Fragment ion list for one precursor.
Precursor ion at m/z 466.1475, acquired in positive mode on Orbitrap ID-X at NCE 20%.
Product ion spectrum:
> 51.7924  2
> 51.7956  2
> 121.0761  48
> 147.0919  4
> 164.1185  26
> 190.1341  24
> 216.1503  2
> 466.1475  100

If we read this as [M+H]+, the neutral should be 466.1475 - 1.0073 = 465.1402 Da.
Of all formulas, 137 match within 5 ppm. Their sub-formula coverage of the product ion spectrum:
C27H17F2N5O +0.2 ppm, 96%
C19H19ClF3N9 -0.4 ppm, 96%
C22H23N7OS2 -0.7 ppm, 96%
C21H19N7O6 +1.2 ppm, 96%
C21H27N3O5S2 +2.2 ppm, 96%
NOTE: C21H27N3O5S2 and C21H19N7O6 tie on coverage -> reporting C21H27N3O5S2 (+2.2 ppm, RDBE 10)
Fragment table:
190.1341 C11H16N3+, loss of C10H12O5S2
164.1185 C9H14N3+, loss of C12H14O5S2
147.0919 C9H11N2+, loss of C12H17NO5S2
121.0761 C7H9N2+, loss of C14H19NO5S2
Fragment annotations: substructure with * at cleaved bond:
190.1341 *CC(*)N1CCN(c2ccccn2)CC1
164.1185 *N1CCN(c2ccccn2)CC1
147.0919 *CCN(CC*)c1ccccn1
So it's CCOc1ccc(S(=O)(=O)C2CS(=O)(=O)CC2N2CCN(c3ccccn3)CC2)cc1, which fits C21H27N3O5S2.
